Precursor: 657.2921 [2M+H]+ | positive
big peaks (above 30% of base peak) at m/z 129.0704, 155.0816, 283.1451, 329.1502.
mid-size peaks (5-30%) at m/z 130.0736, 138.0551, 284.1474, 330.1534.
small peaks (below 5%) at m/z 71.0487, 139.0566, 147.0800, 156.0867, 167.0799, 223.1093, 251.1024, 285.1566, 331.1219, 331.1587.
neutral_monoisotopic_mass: 328.1423. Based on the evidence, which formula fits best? C18H20N2O4. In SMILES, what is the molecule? CC(C)c1cc(C(=O)N2C(C(=O)O)CCC2c2ccccc2)no1. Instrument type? Bruker timsTOF Pro 2. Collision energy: stepped 20/40/60 eV. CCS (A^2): 246.0.
